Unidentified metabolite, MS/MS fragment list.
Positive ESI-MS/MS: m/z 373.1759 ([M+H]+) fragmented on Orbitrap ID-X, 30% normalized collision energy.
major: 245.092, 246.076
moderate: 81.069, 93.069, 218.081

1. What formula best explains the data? C20H24N2O5
2. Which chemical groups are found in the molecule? amide, alcohol, methoxy, benzene ring, pyridine
3. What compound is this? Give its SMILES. c1nc(C(=O)NC2(CCO)CCOCC2)ccc1Oc1cccc(OC)c1
4. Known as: N-[4-(2-hydroxyethyl)oxan-4-yl]-5-(3-methoxyphenoxy)pyridine-2-carboxamide
